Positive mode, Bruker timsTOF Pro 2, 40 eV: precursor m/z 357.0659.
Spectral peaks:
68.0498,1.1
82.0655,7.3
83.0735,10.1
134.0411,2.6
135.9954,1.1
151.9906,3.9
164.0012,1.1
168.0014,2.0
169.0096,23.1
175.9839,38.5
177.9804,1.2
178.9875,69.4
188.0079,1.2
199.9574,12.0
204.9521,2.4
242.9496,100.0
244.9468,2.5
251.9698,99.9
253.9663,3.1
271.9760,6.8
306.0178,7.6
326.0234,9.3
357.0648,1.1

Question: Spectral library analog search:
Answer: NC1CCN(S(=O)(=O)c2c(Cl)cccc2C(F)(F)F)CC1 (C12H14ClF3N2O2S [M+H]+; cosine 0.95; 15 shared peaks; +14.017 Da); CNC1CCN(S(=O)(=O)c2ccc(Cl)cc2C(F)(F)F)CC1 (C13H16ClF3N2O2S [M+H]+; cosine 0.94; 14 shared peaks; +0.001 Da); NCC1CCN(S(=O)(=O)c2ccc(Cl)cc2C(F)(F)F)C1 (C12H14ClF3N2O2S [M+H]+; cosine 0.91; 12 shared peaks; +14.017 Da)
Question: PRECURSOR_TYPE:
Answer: [M+H]+
Question: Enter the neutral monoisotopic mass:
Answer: 356.0573
Question: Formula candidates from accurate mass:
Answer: C14H20ClF2O2PS (+2.3 ppm), C13H16ClF3N2O2S (+3.7 ppm), C12H20O8S2 (-3.8 ppm), C9H6F6N8O (+4.9 ppm), C17H13FN4S2 (+5.8 ppm); 143 CHNOPSFCl formulas within 10 ppm
Question: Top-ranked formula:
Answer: C13H16ClF3N2O2S
Question: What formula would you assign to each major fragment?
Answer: 251.9698 C8H5ClF2NO2S+; 242.9496 C7H3ClF3O2S+; 178.9875 C7H3ClF3+
Question: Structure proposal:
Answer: CNC1CCN(S(=O)(=O)c2c(Cl)cccc2C(F)(F)F)CC1
